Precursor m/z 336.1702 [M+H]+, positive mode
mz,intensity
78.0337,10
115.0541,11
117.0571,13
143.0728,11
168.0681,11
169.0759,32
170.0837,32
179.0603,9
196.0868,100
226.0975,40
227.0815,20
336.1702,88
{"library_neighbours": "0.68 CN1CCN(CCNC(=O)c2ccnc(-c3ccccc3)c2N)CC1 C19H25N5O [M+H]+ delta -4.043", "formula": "C20H21N3O2", "precursor_ion": "C20H22N3O2+", "fragments": "226.0975 C13H12N3O+; 196.0868 C12H10N3+; 169.0759 C11H9N2+", "rdbe": "12", "smiles": "Cc1c(NC(=O)C2CCCCC2)cccc1-c1nc2ncccc2o1", "instrument": "Orbitrap ID-X, MSn scans merged into one pseudo-MS2", "collision_energy": "merged NCE 20/40/60/75"}
